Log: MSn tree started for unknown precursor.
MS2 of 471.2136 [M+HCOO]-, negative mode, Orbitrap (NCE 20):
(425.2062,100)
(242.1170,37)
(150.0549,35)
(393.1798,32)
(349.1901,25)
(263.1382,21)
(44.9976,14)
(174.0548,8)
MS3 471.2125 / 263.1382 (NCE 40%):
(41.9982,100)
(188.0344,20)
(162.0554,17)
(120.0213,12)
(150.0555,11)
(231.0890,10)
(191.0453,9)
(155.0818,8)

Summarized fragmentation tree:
C25H31N2O7-, minus C11H12O4 gives C14H19N2O3-
formula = C24H30N2O5
smiles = C(C)(C)CC(NC(=O)c1ccc(OC)cc1)C(=O)NC(Cc1ccccc1)C(=O)OC
